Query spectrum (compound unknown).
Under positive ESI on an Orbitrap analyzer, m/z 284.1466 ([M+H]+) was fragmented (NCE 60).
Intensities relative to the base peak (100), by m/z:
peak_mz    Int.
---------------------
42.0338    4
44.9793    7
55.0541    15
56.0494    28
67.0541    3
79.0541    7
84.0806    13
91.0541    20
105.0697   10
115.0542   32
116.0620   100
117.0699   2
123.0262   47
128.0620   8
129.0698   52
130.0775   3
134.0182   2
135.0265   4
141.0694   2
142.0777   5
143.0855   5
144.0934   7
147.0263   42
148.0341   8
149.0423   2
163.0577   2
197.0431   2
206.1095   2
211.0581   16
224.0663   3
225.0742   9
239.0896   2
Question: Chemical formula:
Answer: C18H21NS
Question: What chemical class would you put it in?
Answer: Phenylpiperidines
Question: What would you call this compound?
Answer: Tedatioxetine
Question: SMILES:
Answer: C1CNCCC1c1ccccc1Sc1ccc(C)cc1
